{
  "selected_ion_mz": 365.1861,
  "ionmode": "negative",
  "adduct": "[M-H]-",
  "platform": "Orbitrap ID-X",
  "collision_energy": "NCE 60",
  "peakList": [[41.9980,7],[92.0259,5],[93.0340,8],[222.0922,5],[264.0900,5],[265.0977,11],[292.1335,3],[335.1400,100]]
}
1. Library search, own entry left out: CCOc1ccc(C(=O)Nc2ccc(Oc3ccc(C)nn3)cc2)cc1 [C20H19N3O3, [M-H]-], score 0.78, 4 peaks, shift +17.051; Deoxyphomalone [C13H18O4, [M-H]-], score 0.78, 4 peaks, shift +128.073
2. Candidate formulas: C22H26N2O3 (-2.6 ppm), C15H31FN4OS2 (+2.9 ppm), C20H25F3N2O (+4.0 ppm); 25 CHNOPSFCl formulas within 5 ppm
3. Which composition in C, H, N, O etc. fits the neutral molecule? C22H26N2O3
4. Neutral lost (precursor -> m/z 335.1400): C2H6
5. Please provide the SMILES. CCOc1ccc(C(=O)Nc2ccc3c(c2)N(C(=O)C(C)C)CCC3)cc1
